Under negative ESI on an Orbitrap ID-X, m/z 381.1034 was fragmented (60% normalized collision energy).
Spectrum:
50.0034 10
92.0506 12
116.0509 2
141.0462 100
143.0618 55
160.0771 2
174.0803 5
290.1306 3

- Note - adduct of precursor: [M-H]-
- Monoisotopic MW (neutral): 382.1100
- Ion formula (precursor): C19H17N4O3S-
- Major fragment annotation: 174.0803 C10H10N2O-, 143.0618 C9H7N2-, 141.0462 C9H5N2-, 92.0506 C6H6N-, 50.0034 C3N-
- Composition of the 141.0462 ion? C9H5N2-
- Seeing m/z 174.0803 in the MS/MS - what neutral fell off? C9H7N2O2S
- Elemental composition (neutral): C19H18N4O3S
- What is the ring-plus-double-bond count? 13
- functional_groups: lactam, aniline nitrogen, sulfonamide, benzene ring, pyrazole
- Structure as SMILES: O=C1CCCc2cc(NS(=O)(=O)c3cnn(-c4ccccc4)c3)ccc2N1
